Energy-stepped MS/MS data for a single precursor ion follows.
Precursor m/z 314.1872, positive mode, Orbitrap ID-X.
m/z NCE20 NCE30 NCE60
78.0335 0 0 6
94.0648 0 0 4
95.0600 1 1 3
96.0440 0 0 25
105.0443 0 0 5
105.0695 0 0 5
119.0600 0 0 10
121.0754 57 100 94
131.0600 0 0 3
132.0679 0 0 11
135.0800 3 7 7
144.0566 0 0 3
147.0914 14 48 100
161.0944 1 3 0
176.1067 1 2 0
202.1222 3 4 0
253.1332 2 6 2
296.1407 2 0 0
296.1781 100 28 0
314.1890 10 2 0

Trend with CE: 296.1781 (C18H22N3O+) dominant early, 147.0914 (C9H11N2+) dominant late.
So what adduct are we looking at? [M+H]+. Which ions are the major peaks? 296.1781 C18H22N3O+; 147.0914 C9H11N2+; 132.0679 C8H8N2+; 121.0754 C7H9N2+. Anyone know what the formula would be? C18H23N3O2. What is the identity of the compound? 1-(4-METHOXYPHENYL)-2-[4-(PYRIDIN-2-YL)PIPERAZIN-1-YL]ETHAN-1-OL. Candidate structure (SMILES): COc1ccc(C(O)CN2CCN(c3ccccn3)CC2)cc1.
